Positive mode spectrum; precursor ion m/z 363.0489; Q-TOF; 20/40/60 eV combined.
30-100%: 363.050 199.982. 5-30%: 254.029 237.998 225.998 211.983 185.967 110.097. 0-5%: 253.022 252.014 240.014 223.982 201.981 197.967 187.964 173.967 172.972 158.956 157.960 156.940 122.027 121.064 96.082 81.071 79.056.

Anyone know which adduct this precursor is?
[M+H]+
Formula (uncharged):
C12H19BrN4O2S
Looking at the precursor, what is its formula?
C12H20BrN4O2S+
Note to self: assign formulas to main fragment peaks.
254.029 C10H13BrN3+; 237.998 C9H9BrN3+; 225.998 C8H9BrN3+; 211.983 C7H7BrN3+; 199.982 C6H7BrN3+; 185.967 C5H5BrN3+; 173.967 C4H5BrN3+; 110.097 C7H12N+
Top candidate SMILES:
CN(CC1CCCN(c2ncc(Br)cn2)C1)S(C)(=O)=O
Which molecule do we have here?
N-{[1-(5-bromopyrimidin-2-yl)piperidin-3-yl]methyl}-N-methylmethanesulfonamide
